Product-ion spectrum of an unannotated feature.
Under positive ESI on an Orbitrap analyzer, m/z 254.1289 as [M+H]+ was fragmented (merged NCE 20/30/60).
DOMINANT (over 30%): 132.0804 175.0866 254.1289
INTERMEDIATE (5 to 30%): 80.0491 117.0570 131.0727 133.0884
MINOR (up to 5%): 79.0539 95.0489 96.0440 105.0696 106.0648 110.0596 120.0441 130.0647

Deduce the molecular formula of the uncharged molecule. C15H15N3O
SMILES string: O=C(NCc1ccc(C2CC2)nc1)c1ccccn1
